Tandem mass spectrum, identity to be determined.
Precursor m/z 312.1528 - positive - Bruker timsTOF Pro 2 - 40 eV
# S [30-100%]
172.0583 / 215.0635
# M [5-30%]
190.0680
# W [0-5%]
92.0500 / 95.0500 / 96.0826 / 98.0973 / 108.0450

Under [M+H]+, neutral M equals 312.1528 - 1.0073 = 311.1455 Da.
formula_candidates=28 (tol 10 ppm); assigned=C15H19F2N3O2; error=+3.2 ppm; rdbe=7
Subformula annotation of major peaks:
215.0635 C9H9F2N2O2+, loss of C6H11N
172.0583 C8H8F2NO+, loss of C7H12N2O
98.0973 C6H12N+, loss of C9H8F2N2O2
Hit: N-{[4-(2,2-difluoroethoxy)pyridin-2-yl]methyl}-4-methylidenepiperidine-1-carboxamide, C15H19F2N3O2, C=C1CCN(C(=O)NCc2cc(OCC(F)F)ccn2)CC1
